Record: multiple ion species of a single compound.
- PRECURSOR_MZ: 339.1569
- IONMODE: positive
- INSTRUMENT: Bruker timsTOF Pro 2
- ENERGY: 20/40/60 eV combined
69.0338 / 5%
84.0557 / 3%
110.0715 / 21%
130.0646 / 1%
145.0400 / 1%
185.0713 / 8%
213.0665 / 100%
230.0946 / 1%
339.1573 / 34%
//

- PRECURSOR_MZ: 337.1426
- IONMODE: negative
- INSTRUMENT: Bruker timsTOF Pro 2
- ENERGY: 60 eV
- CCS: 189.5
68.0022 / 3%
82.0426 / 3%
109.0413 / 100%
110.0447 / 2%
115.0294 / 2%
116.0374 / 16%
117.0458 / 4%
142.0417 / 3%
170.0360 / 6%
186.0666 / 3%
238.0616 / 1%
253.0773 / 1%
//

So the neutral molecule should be 338.1496 from 339.1569 as [M+H]+, 338.1499 from 337.1426 as [M-H]-.
Question: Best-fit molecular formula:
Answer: C17H18N6O2
Question: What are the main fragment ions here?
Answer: from the [M-H]- precursor, 170.0360 C9H4N3O-, 142.0417 C8H4N3-, 117.0458 C7H5N2-, 116.0374 C7H4N2-, 109.0413 C5H5N2O-
Question: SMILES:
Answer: CC(NC(=O)c1cccc(-c2noc(C3CC3)n2)c1)c1ncnn1C
